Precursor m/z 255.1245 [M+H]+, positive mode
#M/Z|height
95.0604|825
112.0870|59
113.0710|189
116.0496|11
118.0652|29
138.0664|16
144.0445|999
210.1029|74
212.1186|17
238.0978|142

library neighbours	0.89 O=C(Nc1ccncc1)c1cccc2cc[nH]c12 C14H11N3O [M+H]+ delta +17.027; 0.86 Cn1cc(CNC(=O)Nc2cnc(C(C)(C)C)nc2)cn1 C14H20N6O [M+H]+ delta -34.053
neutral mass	254.1168
formula	C14H14N4O
fragments	238.0978 C14H12N3O+; 144.0445 C9H6NO+; 112.0870 C5H10N3+; 95.0604 C5H7N2+
smiles	Cc1cc(CNC(=O)c2cc3ccccc3[nH]2)n[nH]1
instrument	Orbitrap ID-X
collision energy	NCE 30%
